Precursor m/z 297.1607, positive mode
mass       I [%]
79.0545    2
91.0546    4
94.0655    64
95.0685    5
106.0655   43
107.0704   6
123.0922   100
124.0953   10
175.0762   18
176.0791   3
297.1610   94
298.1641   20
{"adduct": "[M+H]+", "neutral_mass": "296.1525", "candidate_formulas": "C18H20N2O2 (+3.2 ppm), C11H17FN8O (+8.4 ppm), C11H25FN4S2 (+10.0 ppm); 24 CHNOPSFCl formulas within 10 ppm", "formula": "C18H20N2O2", "groups": "amide; phenol; benzene ring; pyridine", "smiles": "Cc1cnccc1CNC(=O)c1ccc2c(c1O)CCCC2", "instrument": "Bruker timsTOF Pro 2", "collision_energy": "20/40/60 eV combined", "ccs": "180.9"}
